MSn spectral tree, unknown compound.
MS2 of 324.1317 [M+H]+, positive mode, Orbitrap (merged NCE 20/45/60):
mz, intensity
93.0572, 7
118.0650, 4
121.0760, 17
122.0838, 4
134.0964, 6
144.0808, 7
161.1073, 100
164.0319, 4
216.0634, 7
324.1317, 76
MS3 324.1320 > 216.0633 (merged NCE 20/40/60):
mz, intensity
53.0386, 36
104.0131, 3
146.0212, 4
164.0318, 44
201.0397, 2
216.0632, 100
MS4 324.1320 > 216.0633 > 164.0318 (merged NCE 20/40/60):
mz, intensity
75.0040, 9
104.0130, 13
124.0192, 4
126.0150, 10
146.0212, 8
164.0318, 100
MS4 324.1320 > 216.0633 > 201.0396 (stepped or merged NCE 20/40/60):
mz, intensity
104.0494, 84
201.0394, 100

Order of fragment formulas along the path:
C16H17F3N3O+ -(C6H8N2)-> C10H9F3NO+ -(C4H4)-> C6H5F3NO+
C16H17F3N3O+ -(C6H8N2)-> C10H9F3NO+ -(CH3)-> C9H6F3NO+
Question: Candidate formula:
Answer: C16H16F3N3O
Question: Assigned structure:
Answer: Cc1cc(N2CCC(Oc3ccc(C(F)(F)F)cn3)C2)ccn1
